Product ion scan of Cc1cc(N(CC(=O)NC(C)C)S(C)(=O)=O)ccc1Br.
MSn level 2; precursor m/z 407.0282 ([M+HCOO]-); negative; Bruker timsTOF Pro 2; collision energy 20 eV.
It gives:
MZ 63.963 INT 0.02 O2S-
MZ 78.986 INT 1.00 CH3O2S-
MZ 283.045 INT 0.36 C12H16BrN2O-
MZ 285.047 INT 0.28
MZ 361.021 INT 0.32 C13H18BrN2O3S-
MZ 363.025 INT 0.06
Collision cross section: 179.8
